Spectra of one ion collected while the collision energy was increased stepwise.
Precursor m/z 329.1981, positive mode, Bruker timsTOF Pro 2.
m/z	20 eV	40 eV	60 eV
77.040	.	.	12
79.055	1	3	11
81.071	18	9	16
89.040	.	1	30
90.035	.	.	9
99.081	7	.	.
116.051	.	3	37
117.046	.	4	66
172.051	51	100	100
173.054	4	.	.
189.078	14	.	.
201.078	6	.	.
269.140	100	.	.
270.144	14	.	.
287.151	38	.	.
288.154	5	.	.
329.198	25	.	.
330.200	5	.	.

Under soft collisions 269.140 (C15H17N4O+) leads; under hard collisions 172.051 (C9H6N3O+) leads.
Which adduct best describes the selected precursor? [M+H]+
Formula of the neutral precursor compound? C18H24N4O2
Suggested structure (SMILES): CC(C)OC1CC(NC(=O)c2cnn(-c3ccccc3)n2)C1(C)C
